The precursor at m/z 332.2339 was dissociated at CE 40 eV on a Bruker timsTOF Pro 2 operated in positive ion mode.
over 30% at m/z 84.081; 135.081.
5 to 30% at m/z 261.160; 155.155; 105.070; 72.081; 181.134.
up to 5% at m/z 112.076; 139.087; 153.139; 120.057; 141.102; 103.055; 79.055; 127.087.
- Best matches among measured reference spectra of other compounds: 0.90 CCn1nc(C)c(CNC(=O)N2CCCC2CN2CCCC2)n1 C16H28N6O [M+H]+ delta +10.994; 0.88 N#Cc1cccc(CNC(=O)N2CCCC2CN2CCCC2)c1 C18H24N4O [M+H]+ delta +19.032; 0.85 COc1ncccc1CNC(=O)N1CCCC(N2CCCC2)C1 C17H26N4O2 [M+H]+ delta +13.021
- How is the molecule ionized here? [M+H]+
- Formula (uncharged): C19H29N3O2
- Assigned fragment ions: 261.160 C15H21N2O2+, 155.155 C9H19N2+, 135.081 C9H11O+, 105.070 C8H9+, 84.081 C5H10N+
- Functional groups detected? methoxy, tertiary amine, urea, benzene ring, pyrrolidine
- SMILES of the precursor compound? COc1ccccc1CCNC(=O)N1CCCC1CN1CCCC1
